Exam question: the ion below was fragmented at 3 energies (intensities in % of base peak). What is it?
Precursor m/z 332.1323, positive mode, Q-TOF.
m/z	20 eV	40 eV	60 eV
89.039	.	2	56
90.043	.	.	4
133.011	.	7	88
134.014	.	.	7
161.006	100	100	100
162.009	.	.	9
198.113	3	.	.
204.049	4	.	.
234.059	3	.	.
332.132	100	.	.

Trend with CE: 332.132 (C18H22NO3S+) dominant early, 161.006 (C9H5OS+) dominant late.
- Which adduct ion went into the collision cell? [M+H]+
- MolecularFormula: C18H21NO3S
- Identify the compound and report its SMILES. C12(CCOCC1)COCCN(C(=O)c1cc3ccccc3s1)C2
